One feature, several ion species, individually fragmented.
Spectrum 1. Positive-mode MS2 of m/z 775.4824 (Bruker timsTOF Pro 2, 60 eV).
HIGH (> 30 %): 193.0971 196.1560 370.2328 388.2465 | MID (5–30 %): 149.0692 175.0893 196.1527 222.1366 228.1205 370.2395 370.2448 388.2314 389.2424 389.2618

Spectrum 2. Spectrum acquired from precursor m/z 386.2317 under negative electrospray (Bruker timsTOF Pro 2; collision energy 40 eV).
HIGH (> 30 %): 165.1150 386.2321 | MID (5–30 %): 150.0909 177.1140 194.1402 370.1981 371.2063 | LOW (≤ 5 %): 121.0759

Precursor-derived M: 387.2376 from 775.4824 as [2M+H]+, 387.2390 from 386.2317 as [M-H]-.
What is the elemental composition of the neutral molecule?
C19H29N7O2
Annotate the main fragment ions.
from the [M-H]- precursor, 371.2063 C18H25N7O2-; 370.1981 C18H24N7O2-; 194.1402 C9H16N5-; 165.1150 C8H13N4-; 150.0909 C9H12NO-
Please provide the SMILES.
c12nn(C)c(C(=O)N3CCC(c4nc(N(C)C)n[nH]4)CC3)c1CC(C)OC2C
